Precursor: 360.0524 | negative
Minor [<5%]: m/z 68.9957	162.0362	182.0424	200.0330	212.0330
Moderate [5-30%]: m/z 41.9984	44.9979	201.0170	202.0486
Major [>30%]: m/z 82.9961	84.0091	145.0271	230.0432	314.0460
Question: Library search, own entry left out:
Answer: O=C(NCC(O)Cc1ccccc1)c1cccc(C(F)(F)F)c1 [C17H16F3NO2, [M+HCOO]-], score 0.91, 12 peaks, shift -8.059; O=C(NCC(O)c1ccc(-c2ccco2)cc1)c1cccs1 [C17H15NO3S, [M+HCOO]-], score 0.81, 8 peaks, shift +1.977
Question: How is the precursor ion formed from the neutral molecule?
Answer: [M+HCOO]-
Question: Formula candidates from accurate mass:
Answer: C14H12F3NO2S (+0.4 ppm), C10H18ClNO6S (-0.4 ppm), C17H14FNS2 (-3.1 ppm); 32 CHNOPSFCl formulas within 5 ppm
Question: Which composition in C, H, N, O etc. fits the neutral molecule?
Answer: C14H12F3NO2S
Question: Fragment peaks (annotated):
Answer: 314.0460 C14H11F3NO2S-; 230.0432 C10H7F3NO2-; 84.0091 C3H2NO2-
Question: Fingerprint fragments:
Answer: 41.9984 = cyanate
Question: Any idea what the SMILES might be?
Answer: O=C(NCC(O)c1cccs1)c1cccc(C(F)(F)F)c1
Question: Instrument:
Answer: Orbitrap ID-X, MSn scans merged into one pseudo-MS2
Question: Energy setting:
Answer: stepped or merged NCE 15/20/40/60
